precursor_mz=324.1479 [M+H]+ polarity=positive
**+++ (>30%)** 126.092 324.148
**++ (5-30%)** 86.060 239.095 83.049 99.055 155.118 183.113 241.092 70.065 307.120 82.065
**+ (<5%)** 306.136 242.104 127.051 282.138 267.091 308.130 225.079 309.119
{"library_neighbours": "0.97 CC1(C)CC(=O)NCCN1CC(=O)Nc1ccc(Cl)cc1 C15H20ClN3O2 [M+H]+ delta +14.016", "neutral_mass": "323.1401", "formula": "C16H22ClN3O2", "precursor_ion": "C16H23ClN3O2+", "fragments": "239.095 C12H16ClN2O+; 183.113 C9H15N2O2+; 155.118 C8H15N2O+; 126.092 C7H12NO+; 99.055 C4H7N2O+; 86.060 C4H8NO+; 83.049 C5H7O+; 70.065 C4H8N+", "groups": "amide, lactam, tertiary amine, benzene ring, aryl chloride", "smiles": "Cc1cc(Cl)ccc1NC(=O)CN1CCNC(=O)CC1(C)C", "instrument": "Bruker timsTOF Pro 2", "collision_energy": "stepped 20/40/60 eV", "ccs": "179.3"}
